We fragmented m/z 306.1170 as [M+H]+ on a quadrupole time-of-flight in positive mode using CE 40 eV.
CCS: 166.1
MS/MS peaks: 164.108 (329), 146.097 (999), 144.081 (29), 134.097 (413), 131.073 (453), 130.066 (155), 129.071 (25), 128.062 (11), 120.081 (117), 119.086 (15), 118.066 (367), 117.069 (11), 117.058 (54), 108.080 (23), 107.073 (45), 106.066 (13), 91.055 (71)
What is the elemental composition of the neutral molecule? C16H19NO3S. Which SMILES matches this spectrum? O=S(=O)(Cc1ccccc1NCCCO)c1ccccc1.
